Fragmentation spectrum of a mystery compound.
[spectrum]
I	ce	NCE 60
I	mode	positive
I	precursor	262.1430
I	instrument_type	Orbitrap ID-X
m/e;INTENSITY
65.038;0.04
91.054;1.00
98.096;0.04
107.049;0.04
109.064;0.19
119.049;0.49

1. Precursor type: [M+H]+
2. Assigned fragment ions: 119.049 C8H7O+; 109.064 C7H9O+; 107.049 C7H7O+; 98.096 C6H12N+; 91.054 C7H7+; 65.038 C5H5+
3. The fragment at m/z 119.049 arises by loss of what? C7H13NO2
4. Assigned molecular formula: C15H19NO3
5. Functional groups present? carboxylic acid; amide; benzene ring
6. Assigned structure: O=C(NC1(C(=O)O)CCCCC1)c1ccccc1C
